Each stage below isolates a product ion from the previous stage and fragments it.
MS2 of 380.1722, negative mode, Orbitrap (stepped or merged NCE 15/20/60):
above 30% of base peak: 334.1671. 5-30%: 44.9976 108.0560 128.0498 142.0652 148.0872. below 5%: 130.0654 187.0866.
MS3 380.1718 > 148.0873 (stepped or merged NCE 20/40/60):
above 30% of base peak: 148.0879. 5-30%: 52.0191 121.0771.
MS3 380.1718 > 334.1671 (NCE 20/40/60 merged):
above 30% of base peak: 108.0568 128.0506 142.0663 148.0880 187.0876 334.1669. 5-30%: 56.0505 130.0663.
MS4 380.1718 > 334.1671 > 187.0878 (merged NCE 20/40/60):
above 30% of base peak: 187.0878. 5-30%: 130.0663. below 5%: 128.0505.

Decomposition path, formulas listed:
C20H22N5O3- -(C12H12N2O3)-> C8H10N3-
C20H22N5O3- -(CH2O2)-> C19H20N5O- -(C8H9N3)-> C11H11N2O-
Q: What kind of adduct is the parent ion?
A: [M+HCOO]-
Q: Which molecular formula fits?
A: C19H21N5O
Q: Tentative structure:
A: c1(N2CC(N(C)C(=O)Cc3c[nH]c4ccccc34)C2)ccc(C)nn1
Q: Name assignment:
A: 2-(1H-indol-3-yl)-N-methyl-N-[1-(6-methylpyridazin-3-yl)azetidin-3-yl]acetamide
